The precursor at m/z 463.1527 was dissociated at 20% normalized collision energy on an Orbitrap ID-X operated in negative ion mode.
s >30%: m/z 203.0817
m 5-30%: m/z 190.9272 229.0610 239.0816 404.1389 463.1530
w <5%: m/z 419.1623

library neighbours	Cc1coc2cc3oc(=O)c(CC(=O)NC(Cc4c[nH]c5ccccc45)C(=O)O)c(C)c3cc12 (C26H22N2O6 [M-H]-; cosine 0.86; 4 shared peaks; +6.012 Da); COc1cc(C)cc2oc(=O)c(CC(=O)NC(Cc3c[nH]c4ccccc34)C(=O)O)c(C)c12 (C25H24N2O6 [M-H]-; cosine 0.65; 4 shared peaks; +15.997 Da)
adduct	[M-H]-
formula	C25H24N2O7
precursor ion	C25H23N2O7-
rdbe	15
class	Organic acids and derivatives / Carboxylic acids and derivatives
smiles	COc1cc2oc(=O)c(CC(=O)NC(Cc3c[nH]c4ccccc34)C(=O)O)c(C)c2cc1OC
